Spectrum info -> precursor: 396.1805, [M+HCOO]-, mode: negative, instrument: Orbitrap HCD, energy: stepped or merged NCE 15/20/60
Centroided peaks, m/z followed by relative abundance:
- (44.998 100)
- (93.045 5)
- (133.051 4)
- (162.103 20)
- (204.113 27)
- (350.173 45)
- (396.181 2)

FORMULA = C18H21N7O
FRAGMENTS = 350.173 C18H20N7O-, 204.113 C11H14N3O-, 162.103 C9H12N3-, 133.051 C6H5N4-, 93.045 C5H5N2-
SMILES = O=C(CCNc1cnc2cnccn12)N1CCN(c2ccccn2)CC1
NAME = 3-({IMIDAZO[1,2-A]PYRAZIN-3-YL}AMINO)-1-[4-(PYRIDIN-2-YL)PIPERAZIN-1-YL]PROPAN-1-ONE
